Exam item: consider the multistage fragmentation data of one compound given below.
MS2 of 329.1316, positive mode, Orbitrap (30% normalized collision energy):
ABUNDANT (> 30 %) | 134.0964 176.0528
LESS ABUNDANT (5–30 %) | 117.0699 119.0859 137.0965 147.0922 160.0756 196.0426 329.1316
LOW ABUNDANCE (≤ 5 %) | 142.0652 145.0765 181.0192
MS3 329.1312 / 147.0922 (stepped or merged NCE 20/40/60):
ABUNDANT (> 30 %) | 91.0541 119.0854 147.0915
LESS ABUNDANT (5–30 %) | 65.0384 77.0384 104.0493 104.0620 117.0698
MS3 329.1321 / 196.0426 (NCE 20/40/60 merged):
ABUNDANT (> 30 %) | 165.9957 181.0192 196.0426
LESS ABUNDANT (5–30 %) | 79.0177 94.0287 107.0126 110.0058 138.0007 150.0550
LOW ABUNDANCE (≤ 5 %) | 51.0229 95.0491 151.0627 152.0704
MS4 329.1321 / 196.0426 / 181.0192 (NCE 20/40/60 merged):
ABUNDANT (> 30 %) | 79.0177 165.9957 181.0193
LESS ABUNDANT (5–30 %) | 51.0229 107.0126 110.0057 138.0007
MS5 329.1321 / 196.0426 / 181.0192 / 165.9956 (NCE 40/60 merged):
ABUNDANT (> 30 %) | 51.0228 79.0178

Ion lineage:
C18H21N2O2S+, minus C9H11N gives C9H10NO2S+, minus CH3 gives C8H7NO2S+, minus CH3 gives C7H4NO2S+
Ion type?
[M+H]+
Identify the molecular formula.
C18H20N2O2S
Annotation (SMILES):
COc1ccc(OC)c(NC(=S)N2CCc3ccccc3C2)c1
